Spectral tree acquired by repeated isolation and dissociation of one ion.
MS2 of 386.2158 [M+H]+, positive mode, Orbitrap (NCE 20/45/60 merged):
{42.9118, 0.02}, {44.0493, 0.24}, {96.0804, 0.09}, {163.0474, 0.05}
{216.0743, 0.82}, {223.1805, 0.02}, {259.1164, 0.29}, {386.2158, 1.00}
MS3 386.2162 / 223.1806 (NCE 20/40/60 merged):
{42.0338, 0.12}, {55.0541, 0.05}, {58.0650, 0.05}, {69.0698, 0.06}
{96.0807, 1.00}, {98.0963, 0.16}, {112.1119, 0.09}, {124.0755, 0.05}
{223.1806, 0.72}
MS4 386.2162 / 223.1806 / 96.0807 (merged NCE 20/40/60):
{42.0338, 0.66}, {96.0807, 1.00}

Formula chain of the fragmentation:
C18H27F3N5O+, minus C5H4F3N3 gives C13H23N2O+, minus C7H13NO gives C6H10N+
FORMULA	C18H26F3N5O
SMILES	O=C(CN1CCC(Nc2cc(C(F)(F)F)ncn2)CC1)N1CCCCCC1
